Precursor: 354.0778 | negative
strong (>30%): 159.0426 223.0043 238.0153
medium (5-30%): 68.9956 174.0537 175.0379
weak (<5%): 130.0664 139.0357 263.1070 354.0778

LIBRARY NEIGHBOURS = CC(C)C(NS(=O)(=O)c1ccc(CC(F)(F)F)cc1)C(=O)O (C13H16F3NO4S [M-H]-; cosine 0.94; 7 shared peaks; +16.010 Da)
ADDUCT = [M-H]-
FORMULA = C17H16F3NO2S
FRAGMENTS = 238.0153 C8H7F3NO2S-; 223.0043 C8H6F3O2S-; 159.0426 C8H6F3-; 139.0357 C8H5F2-; 68.9956 CF3-
SMILES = O=S(=O)(NCC1Cc2ccccc21)c1ccc(CC(F)(F)F)cc1
INSTRUMENT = Bruker timsTOF Pro 2
COLLISION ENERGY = 40 eV
CCS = 182.8
